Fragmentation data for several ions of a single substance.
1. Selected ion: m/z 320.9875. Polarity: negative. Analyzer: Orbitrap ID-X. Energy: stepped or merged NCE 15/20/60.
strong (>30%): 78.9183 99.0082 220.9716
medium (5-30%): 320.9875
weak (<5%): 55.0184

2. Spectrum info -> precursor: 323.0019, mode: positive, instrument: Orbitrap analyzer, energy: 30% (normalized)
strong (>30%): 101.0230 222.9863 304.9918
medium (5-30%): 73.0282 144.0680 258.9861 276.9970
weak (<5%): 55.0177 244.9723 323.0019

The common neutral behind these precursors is 321.9948 from 320.9875 as [M-H]-; 321.9946 from 323.0019 as [M+H]+.
Best-fit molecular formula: C13H11BrN2O3. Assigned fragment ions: from the [M-H]- precursor, 220.9716 C9H6BrN2-, 99.0082 C4H3O3-, 78.9183 Br-, 55.0184 C3H3O-. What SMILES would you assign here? O=C(O)CCC(=O)Nc1ccc(Br)c2cccnc12.
